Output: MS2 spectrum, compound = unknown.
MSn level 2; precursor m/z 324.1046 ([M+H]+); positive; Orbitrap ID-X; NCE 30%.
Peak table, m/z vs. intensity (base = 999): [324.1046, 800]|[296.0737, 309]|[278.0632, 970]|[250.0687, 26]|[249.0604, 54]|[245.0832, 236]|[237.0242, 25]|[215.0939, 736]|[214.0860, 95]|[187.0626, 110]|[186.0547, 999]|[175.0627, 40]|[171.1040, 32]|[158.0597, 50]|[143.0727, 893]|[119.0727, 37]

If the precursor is [M+H]+, then M = 324.1046 - 1.0073 = 323.0973 Da.
Candidate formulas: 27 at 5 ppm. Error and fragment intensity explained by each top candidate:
C9H15F2N7O2S -0.9 ppm, 99%
C19H17NO2S -2.1 ppm, 100%
C10H19FN5O2PS -2.4 ppm, 98%
C11H19ClFN5OS -3.0 ppm, 97%
Fragments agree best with C19H17NO2S, which has 12 rings plus double bonds and a -2.1 ppm error.
Interpreting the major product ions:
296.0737 C17H14NO2S+, loss of ethylene (C2H4)
278.0632 C17H12NOS+, loss of ethanol (C2H6O)
215.0939 C13H13NO2+, loss of C6H5S
186.0547 C11H8NO2+, loss of C8H10S
143.0727 C10H9N+, loss of C9H9O2S
Fragment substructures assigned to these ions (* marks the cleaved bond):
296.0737 *OC(=O)c1cc2ccccc2nc1CSc1ccccc1
278.0632 *C(=O)c1cc2ccccc2nc1CSc1ccccc1
215.0939 *Cc1nc2ccccc2cc1C(=O)OCC
143.0727 *Cc1nc2ccccc2cc1*
The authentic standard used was ethyl 2-[(phenylsulfanyl)methyl]-3-quinolinecarboxylate, C19H17NO2S, SMILES CCOC(=O)c1cc2ccccc2nc1CSc1ccccc1.
